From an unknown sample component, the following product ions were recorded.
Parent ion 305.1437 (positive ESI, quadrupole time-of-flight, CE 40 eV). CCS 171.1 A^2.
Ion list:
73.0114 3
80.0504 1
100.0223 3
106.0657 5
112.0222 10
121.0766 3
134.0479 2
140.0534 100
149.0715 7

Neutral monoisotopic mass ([M+H]+): 305.1437 - 1.0073 = 304.1364 Da
Mass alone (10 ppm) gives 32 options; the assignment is C15H20N4OS, error +2.1 ppm, RDBE 8.
Breaking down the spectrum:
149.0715 C8H9N2O+, loss of C7H12N2S
140.0534 C7H10NS+, loss of C8H11N3O
121.0766 C7H9N2+, loss of C8H12N2OS
112.0222 C5H6NS+, loss of C10H15N3O
106.0657 C7H8N+, loss of C8H13N3OS
Conclusion: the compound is CCC(NC(=O)NC(C)c1ccncc1)c1nc(C)cs1, formula C15H20N4OS.
